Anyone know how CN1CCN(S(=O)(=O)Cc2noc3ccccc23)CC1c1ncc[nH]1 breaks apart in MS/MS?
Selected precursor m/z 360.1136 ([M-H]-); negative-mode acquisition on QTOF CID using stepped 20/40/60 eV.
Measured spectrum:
Major [above 30% of base peak]: 165.115 | Moderate [5-30%]: 118.030; 130.030; 296.152 | Minor [below 5%]: 93.047; 102.036; 107.050; 120.046; 360.114
Collision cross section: 175.8
